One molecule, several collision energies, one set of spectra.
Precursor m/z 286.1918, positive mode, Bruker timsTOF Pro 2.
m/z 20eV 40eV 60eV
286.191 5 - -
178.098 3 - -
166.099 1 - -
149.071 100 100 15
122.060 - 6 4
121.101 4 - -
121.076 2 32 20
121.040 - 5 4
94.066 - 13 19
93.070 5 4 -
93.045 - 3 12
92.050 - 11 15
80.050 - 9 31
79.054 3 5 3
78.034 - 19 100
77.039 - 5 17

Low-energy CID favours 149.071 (C8H9N2O+), whereas high-energy CID favours 78.034 (C5H4N+).
1. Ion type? [M+H]+
2. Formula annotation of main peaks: 149.071 C8H9N2O+; 121.076 C7H9N2+; 94.066 C6H8N+; 93.045 C5H5N2+; 92.050 C6H6N+; 80.050 C5H6N+; 78.034 C5H4N+; 77.039 C6H5+
3. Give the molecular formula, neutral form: C17H23N3O
4. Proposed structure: CN(C)c1ncccc1C(=O)N1CC2(CCC2)C1C1CC1
5. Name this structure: 3-{1-cyclopropyl-2-azaspiro[3.3]heptane-2-carbonyl}-N,N-dimethylpyridin-2-amine
